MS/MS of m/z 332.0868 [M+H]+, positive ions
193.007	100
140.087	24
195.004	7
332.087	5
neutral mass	331.0791
formula	C16H14FN3O2S
smiles	CCN(C(=O)c1cc(C#N)c(SC)[nH]c1=O)c1ccc(F)cc1
instrument	Bruker timsTOF Pro 2
collision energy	20 eV
ccs	171.6
